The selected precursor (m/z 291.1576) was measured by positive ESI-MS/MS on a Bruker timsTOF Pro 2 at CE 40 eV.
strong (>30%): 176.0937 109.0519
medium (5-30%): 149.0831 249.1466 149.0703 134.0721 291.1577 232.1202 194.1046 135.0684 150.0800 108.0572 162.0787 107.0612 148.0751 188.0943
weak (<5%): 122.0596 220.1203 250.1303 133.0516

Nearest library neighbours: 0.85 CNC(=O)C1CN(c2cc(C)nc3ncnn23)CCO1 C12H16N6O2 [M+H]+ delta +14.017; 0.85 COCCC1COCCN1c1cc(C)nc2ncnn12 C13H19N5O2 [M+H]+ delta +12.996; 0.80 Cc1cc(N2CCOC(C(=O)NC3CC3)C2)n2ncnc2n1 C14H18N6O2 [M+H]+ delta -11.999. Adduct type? [M+H]+. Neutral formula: C13H18N6O2. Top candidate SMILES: CC(=O)NCC1CN(c2cc(C)nc3ncnn23)CCO1. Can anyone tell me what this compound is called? N-[(4-{5-methyl-[1,2,4]triazolo[1,5-a]pyrimidin-7-yl}morpholin-2-yl)methyl]acetamide.
